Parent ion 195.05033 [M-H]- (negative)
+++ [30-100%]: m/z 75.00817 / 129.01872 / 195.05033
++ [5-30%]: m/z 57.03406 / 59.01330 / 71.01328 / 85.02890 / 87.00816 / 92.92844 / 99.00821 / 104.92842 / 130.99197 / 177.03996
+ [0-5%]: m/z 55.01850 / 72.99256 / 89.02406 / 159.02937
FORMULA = C6H12O7
FRAGMENTS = 129.01872 C5H5O4-; 75.00817 C2H3O3-; 59.01330 C2H3O2-
DIAGNOSTIC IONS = 59.01330 = acetate or sugar cross-ring ion
CLASS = Organic oxygen compounds > Organooxygen compounds > Carbohydrates and carbohydrate conjugates
NP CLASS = Carbohydrates > Saccharides
NAME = gluconic acid
SMILES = O=C(O)C(O)C(O)C(O)C(O)CO
REPORTED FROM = Escherichia coli, Arabidopsis thaliana, Vicia faba and others
INSTRUMENT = Orbitrap ID-X
COLLISION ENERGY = stepped or merged NCE 20/30/60
